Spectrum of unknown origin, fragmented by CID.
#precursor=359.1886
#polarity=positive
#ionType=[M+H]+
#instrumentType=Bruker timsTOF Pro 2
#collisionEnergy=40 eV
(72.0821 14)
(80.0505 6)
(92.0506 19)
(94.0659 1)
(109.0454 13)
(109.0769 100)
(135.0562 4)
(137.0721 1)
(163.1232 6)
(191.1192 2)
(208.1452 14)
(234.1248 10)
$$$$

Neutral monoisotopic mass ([M+H]+): 359.1886 - 1.0073 = 358.1813 Da
The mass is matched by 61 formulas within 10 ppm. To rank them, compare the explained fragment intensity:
C12H23FN10S +0.4 ppm, 100%
C16H24F2N4O3 -0.9 ppm, 100%
C19H23FN4O2 +2.3 ppm, 100%
C14H24ClFN8 +4.7 ppm, 100%
C12H20F2N10O +6.6 ppm, 100%
The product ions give C19H23FN4O2 and C12H23FN10S the same support; formula: C19H23FN4O2 (+2.3 ppm, RDBE 10).
With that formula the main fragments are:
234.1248 C12H16N3O2+, loss of C7H8FN
163.1232 C10H15N2+, loss of C9H9FN2O2
109.0454 C7H6F+, loss of C12H18N4O2; fluorobenzyl
72.0821 C4H10N+, loss of C15H14FN3O2
Which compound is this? 2-({[(4-fluorophenyl)methyl]carbamoyl}amino)-N-[(pyridin-3-yl)methyl]pentanamide, C19H23FN4O2, SMILES CCCC(NC(=O)NCc1ccc(F)cc1)C(=O)NCc1cccnc1.
